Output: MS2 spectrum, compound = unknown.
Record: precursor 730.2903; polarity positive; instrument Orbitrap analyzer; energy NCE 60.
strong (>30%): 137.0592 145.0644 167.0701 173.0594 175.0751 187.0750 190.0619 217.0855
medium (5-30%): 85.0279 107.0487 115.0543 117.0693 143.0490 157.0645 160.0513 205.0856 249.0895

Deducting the [M+NH4]+ adduct from the precursor gives 730.2903 - 18.0338 = 712.2565 Da.
My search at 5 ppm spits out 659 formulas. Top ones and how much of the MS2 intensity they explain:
C41H37ClN6O4 0.0 ppm, 100%
C30H36N10O11 0.0 ppm, 100%
C33H44O17 -1.9 ppm, 98%
Result: C33H44O17 (-1.9 ppm, RDBE 12). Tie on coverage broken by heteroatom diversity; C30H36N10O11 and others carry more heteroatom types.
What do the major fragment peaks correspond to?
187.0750 C12H11O2+, loss of C21H37NO15
175.0751 C11H11O2+, loss of C22H37NO15
173.0594 C11H9O2+, loss of C22H39NO15
145.0644 C10H9O+, loss of C23H39NO16
137.0592 C8H9O2+, loss of C25H39NO15
Fragment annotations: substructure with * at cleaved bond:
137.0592 *c1cc(OC)c(*)c(OC)c1
The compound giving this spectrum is (+)-Medioresinol Di-O-, C33H44O17, SMILES COc1cc(C2OCC3C(c4cc(OC)c(OC5OC(CO)C(O)C(O)C5O)c(OC)c4)OCC23)ccc1OC1OC(CO)C(O)C(O)C1O.
Compound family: Lignans, neolignans and related compounds / Lignan glycosides
